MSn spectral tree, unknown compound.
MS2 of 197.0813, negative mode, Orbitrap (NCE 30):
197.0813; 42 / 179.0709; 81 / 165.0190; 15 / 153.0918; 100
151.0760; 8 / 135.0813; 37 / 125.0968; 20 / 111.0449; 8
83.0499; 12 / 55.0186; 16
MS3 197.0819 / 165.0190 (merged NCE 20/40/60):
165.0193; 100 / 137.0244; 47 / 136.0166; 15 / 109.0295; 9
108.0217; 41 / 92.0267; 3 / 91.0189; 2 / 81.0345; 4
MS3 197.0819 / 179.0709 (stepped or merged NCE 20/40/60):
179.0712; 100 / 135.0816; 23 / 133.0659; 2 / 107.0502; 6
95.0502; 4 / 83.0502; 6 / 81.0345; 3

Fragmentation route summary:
C10H13O4-, minus C2H8 gives C8H5O4-
C10H13O4-, minus H2O gives C10H11O3-
- Which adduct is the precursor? [M-H]-
- What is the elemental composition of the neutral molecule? C10H14O4
- Annotated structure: CC1=C(CCCCC(=O)O)COC1=O
